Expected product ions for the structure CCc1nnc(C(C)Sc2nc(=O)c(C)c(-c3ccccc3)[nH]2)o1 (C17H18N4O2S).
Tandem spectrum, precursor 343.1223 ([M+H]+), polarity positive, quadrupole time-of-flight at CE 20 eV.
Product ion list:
125.071 (46),
213.103 (2),
219.059 (91),
221.057 (6),
245.075 (27),
247.073 (2),
270.070 (11),
288.081 (3),
310.142 (11),
343.123 (100)
Collision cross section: 179.4
